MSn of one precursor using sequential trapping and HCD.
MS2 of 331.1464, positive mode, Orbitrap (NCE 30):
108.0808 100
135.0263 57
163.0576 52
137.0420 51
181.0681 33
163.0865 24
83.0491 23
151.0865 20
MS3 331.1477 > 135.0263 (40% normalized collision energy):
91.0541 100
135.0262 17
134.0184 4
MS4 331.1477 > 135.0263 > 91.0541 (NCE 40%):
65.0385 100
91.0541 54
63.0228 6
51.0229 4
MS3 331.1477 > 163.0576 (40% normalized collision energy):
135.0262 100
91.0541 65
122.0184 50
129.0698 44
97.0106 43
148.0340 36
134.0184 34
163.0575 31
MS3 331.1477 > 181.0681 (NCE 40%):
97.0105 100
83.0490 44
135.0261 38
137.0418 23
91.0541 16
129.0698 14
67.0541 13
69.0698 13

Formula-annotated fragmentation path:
C18H23N2O2S+ -(C10H16N2O2)-> C8H7S+ -(CS)-> C7H7+
C18H23N2O2S+ -(C8H12N2O2)-> C10H11S+
C18H23N2O2S+ -(C8H10N2O)-> C10H13OS+
{"adduct": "[M+H]+", "formula": "C18H22N2O2S", "smiles": "Cc1ccccc1NC(=O)NCC1(c2cccs2)CCOCC1"}
